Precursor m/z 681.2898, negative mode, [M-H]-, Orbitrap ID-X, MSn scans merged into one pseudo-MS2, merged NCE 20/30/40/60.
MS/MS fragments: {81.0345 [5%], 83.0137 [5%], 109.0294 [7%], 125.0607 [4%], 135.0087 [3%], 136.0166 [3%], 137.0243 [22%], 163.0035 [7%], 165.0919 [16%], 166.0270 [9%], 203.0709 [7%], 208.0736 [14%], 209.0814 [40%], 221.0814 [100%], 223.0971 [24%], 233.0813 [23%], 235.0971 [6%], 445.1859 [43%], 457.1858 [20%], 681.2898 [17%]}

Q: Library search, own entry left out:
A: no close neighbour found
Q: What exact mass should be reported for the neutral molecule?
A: 682.2989
Q: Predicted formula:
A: C37H46O12
Q: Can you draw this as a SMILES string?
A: Oc1c(Cc2c(O)c(Cc3c(O)c(C)c(OC)c(C(=O)CCC)c3O)c(O)c(C(=O)C(C)CC)c2O)c(O)c(C)c(OC)c1C(=O)CCC
Q: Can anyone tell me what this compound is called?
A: Agrimol B
